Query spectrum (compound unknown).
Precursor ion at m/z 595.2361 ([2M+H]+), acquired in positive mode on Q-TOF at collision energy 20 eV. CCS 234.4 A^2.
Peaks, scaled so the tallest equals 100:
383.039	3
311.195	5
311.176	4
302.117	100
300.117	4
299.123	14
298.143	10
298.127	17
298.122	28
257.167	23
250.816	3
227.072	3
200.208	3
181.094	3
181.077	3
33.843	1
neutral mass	297.1147
formula	C13H19N3O3S
groups	amide, primary amine, sulfonamide, benzene ring, pyrrolidine
smiles	C1CN(S(=O)(=O)c2ccc(C(=O)NC)cc2)CC1CN
name	4-{[3-(aminomethyl)pyrrolidin-1-yl]sulfonyl}-N-methylbenzamide
